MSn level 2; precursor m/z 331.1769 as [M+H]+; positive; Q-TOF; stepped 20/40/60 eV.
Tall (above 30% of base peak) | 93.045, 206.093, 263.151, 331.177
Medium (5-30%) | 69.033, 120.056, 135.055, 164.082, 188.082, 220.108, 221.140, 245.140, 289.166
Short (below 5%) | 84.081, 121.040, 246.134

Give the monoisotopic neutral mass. 330.1692
The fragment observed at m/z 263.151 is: C13H19N4O2+
Neutral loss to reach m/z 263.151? C4H4O
Molecular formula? C17H22N4O3
Which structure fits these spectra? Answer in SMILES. CC(=O)Nc1cccc(C(=O)N2CCN(C(=O)C3CC3)C(C)C2)n1
Any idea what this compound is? N-{6-[(3R)-4-cyclopropanecarbonyl-3-methylpiperazine-1-carbonyl]pyridin-2-yl}acetamide
